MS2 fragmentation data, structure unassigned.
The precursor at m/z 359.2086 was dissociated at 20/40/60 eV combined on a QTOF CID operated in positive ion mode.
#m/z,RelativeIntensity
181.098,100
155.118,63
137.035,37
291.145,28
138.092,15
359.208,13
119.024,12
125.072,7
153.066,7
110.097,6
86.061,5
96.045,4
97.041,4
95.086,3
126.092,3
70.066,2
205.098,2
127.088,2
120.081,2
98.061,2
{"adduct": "[M+H]+", "formula": "C19H26N4O3", "smiles": "O=C(Nc1ccc(OC2CCCC2)nc1)N1CCC(N2CCCC2=O)C1"}
